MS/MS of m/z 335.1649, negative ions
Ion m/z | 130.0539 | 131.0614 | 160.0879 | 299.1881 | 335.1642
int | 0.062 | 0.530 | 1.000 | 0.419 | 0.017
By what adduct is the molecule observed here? [M+Cl]-. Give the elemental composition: C17H24N4O. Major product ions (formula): 299.1881 C17H23N4O-; 160.0879 C9H10N3-; 131.0614 C8H7N2-; 130.0539 C8H6N2-. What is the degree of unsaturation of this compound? 8. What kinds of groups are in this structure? urea; benzene ring; imidazole. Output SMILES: CC1CCCCC1NC(=O)NCCc1nc2ccccc2[nH]1. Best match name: 3-[2-(1H-1,3-benzodiazol-2-yl)ethyl]-1-(2-methylcyclohexyl)urea. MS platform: Bruker timsTOF Pro 2. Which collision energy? 20/40/60 eV combined. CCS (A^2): 259.1.
